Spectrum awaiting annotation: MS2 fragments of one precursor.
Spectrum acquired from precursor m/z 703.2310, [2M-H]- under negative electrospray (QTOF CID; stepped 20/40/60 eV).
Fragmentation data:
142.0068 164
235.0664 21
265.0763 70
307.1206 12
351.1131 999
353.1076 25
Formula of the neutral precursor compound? C17H21ClN2O4
Give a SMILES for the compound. CC1CC(N2CCC(C(=O)Nc3cc(Cl)ccc3O)CC2)C(=O)O1
